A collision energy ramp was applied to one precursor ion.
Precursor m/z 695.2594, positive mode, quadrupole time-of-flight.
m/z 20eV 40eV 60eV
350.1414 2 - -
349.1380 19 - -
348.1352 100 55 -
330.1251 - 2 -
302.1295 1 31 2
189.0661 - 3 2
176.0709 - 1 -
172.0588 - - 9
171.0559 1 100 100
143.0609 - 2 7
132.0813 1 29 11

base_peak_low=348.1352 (C20H18N3O3+); base_peak_high=171.0559 (C10H7N2O+)
- Precursor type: [2M+H]+
- Determine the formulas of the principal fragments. 348.1352 C20H18N3O3+, 302.1295 C19H16N3O+, 171.0559 C10H7N2O+, 132.0813 C9H10N+
- Molecular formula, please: C20H17N3O3
- Report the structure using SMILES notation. O=C(O)C1Cc2ccccc2CN1C(=O)c1cccc(-n2cccn2)c1
